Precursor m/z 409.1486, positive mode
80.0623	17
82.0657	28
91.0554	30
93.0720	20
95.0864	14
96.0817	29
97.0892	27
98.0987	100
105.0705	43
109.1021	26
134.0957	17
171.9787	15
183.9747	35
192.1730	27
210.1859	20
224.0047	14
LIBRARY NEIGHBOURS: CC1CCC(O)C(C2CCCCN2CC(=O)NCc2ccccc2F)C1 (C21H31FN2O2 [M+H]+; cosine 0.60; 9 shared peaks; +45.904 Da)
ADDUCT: [M+H]+
FORMULA: C20H29BrN2O2
SMILES: CC1CCC(O)C(C2CCCCN2CC(=O)Nc2ccccc2Br)C1
INSTRUMENT: Bruker timsTOF Pro 2
COLLISION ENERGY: 60 eV
CCS: 192.2
